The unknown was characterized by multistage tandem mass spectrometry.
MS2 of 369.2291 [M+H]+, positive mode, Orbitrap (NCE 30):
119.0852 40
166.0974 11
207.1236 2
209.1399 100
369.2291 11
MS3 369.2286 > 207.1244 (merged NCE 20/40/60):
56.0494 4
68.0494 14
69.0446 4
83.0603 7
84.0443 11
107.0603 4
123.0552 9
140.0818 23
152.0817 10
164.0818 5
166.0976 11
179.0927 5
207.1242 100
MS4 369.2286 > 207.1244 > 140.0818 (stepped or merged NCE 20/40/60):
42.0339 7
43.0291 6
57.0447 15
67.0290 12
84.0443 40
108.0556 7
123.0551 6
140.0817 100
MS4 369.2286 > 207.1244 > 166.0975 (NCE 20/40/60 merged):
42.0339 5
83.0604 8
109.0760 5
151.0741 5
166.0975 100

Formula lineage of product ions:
C21H29N4O2+ -(C11H14O)-> C10H15N4O+ -(C4H5N)-> C6H10N3O+
C21H29N4O2+ -(C11H14O)-> C10H15N4O+ -(C2H3N)-> C8H12N3O+
{"formula": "C21H28N4O2", "smiles": "c1cccc(C(C)(C)CC(=O)N2CCN(c3nc(C)cc(OC)n3)CC2)c1"}
